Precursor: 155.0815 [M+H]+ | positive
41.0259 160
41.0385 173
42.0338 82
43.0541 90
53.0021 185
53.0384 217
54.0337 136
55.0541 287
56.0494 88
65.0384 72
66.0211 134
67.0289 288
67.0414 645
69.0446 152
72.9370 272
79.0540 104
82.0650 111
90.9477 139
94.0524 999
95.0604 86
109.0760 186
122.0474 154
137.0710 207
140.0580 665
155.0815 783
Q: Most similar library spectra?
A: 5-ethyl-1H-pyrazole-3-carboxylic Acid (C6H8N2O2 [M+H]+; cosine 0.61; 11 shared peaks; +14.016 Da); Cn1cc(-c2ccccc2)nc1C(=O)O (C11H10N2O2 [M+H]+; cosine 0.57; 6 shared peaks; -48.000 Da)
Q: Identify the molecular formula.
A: C7H10N2O2
Q: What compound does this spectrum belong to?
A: 5-isopropyl-1H-pyrazole-3-carboxylic acid
Q: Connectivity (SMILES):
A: OC(=O)c1cc(C(C)C)[nH]n1
Q: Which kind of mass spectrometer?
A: Orbitrap ID-X
Q: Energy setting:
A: 60% (normalized)
